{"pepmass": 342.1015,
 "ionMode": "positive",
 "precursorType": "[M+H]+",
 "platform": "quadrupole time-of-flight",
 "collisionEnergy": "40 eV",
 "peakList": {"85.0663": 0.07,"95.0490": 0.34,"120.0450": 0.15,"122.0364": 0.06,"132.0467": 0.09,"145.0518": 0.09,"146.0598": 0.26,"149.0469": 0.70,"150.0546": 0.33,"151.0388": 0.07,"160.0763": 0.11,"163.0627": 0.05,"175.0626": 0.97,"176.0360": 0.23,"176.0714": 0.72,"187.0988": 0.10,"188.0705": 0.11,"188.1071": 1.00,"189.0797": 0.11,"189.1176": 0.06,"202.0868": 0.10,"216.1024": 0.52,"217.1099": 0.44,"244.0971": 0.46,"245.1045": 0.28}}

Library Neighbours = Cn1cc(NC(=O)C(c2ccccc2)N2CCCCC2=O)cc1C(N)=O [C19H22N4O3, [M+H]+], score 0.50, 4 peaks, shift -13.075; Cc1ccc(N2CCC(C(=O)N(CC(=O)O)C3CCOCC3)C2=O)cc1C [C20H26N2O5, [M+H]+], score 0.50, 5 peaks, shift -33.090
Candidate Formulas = C13H19ClF3N3S (+0.6 ppm), C11H21ClF4NO2P (+2.2 ppm), C15H19NO6S (+2.7 ppm); 77 CHNOPSFCl formulas within 10 ppm
Formula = C15H19NO6S
Fragments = 189.0797 C11H11NO2+, 176.0714 C10H10NO2+, 122.0364 C7H6O2+, 120.0450 C7H6NO+, 95.0490 C6H7O+
Smiles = COc1cc(NC(=O)C2(S(C)(=O)=O)CCCC2)ccc1C(=O)O
